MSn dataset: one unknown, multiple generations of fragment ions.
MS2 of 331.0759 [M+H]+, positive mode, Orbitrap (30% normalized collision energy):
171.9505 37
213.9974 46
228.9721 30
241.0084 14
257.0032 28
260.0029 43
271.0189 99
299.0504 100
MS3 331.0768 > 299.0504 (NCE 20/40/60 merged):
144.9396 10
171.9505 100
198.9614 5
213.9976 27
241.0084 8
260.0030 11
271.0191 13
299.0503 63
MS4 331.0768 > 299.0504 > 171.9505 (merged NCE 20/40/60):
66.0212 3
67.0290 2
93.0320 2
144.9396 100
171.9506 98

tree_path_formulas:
C12H20BrN4O2+ -(CH4O)-> C11H16BrN4O+ -(C7H13NO)-> C4H3BrN3+
{"formula": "C12H19BrN4O2", "smiles": "COCCCNC(=O)c1nc(NC(C)C)ncc1Br"}
